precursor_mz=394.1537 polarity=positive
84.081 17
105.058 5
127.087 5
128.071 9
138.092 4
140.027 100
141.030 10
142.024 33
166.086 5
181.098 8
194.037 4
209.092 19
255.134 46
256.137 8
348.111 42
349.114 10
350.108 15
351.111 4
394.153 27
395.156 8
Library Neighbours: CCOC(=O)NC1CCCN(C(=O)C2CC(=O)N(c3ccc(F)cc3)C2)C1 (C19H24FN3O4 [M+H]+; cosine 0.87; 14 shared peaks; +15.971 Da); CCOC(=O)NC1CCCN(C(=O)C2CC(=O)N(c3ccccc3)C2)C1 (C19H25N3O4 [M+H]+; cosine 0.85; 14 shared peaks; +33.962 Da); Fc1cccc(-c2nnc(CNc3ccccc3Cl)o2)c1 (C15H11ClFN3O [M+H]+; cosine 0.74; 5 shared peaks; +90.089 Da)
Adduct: [M+H]+
Neutral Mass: 393.1455
Formula: C19H24ClN3O4
Neutral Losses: C2H6O (ethanol) to 348.111
Diagnostic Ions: 84.081 = tetrahydropyridinium (piperidine type)
Groups: amide; lactam; carbamate; benzene ring; piperidine; aryl chloride
Name: ethyl N-{1-[1-(4-chlorophenyl)-5-oxopyrrolidine-3-carbonyl]piperidin-3-yl}carbamate
Smiles: CCOC(=O)NC1CCCN(C(=O)C2CC(=O)N(c3ccc(Cl)cc3)C2)C1
Instrument: Bruker timsTOF Pro 2
Collision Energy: 20/40/60 eV combined
Ccs: 195.2
